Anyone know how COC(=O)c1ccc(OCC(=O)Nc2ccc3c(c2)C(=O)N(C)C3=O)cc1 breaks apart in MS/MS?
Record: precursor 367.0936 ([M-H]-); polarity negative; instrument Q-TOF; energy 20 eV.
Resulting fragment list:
High (> 30 %): [151.040 [C8H7O3-]; 176.035 [C9H6NO3-]; 309.089 [C17H13N2O4-]; 367.094 [C19H15N2O6-]]
Low (≤ 5 %): [175.051 [C9H7N2O2-]]
Ion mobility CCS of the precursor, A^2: 194.4
